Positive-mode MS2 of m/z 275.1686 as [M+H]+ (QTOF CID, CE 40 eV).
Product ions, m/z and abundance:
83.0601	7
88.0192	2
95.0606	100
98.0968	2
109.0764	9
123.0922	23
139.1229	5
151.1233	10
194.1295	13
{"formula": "C12H20F2N4O", "smiles": "CC(C)C(CNC(=O)NCC(F)F)c1ccnn1C"}
